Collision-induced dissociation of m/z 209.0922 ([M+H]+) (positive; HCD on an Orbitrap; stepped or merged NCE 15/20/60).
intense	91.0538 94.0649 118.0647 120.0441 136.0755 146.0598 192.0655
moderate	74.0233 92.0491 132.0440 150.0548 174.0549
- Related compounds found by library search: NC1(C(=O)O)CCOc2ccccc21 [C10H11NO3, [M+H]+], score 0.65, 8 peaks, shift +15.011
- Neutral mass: 208.0848
- Composition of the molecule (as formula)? C10H12N2O3
- Write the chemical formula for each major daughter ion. 192.0655 C10H10NO3+, 146.0598 C9H8NO+, 94.0649 C6H8N+
- Unsaturation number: 6
- Chemotaxonomic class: Carbonyl compounds
- NP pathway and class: Amino acids and Peptides > Small peptides > Aminoacids
- What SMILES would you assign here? C(=O)(O)C(N)CC(=O)c1ccccc1N
- What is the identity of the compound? kynurenine
- Organisms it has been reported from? Homo sapiens
